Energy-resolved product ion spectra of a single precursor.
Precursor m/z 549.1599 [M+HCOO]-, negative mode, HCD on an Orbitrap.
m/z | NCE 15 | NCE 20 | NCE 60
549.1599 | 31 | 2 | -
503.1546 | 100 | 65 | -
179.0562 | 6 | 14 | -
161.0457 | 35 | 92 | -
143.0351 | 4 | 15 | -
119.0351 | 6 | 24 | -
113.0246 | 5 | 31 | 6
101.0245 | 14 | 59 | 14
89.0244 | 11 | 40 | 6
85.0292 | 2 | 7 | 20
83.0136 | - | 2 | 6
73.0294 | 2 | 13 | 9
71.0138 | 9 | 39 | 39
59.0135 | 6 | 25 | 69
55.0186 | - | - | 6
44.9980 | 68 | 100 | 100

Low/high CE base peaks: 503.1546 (C25H27O11-) / 44.9980 (CHO2-).
1. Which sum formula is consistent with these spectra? C25H28O11
2. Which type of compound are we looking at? Phenylpropanoids and polyketides > 2-arylbenzofuran flavonoids
3. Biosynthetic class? Shikimates and Phenylpropanoids; Lignans
4. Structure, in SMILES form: COc1cc(C(O)CCOC2OC(CO)C(O)C(O)C2O)cc2cc(-c3ccc4c(c3)OCO4)oc12
